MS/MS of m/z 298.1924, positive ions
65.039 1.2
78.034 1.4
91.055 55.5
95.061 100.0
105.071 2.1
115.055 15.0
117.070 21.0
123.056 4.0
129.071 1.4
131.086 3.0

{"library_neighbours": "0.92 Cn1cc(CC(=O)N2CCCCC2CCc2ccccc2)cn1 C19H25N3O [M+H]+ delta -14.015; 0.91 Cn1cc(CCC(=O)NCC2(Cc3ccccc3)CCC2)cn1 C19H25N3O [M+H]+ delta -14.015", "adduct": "[M+H]+", "formula": "C18H23N3O", "fragments": "123.056 C6H7N2O+; 117.070 C9H9+; 115.055 C9H7+; 95.061 C5H7N2+; 91.055 C7H7+", "diagnostic_ions": "91.055 = benzyl/tropylium", "rdbe": "9", "smiles": "Cc1cc(CC(=O)N2CCCC2CCc2ccccc2)n[nH]1", "instrument": "Bruker timsTOF Pro 2", "collision_energy": "60 eV", "ccs": "170.0"}
